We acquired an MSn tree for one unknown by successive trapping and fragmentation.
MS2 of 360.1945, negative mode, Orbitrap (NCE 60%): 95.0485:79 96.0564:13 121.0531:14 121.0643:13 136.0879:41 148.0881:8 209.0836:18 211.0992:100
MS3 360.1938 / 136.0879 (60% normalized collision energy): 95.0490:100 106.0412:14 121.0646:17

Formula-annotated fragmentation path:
C20H22N7-, minus C13H12N4 gives C7H10N3-
Adduct: [M-H]-
Formula: C20H23N7
Smiles: Cc1nc(C2CCCN(c3nc(-c4cccnc4)nc4c3CCC4)C2)n[nH]1
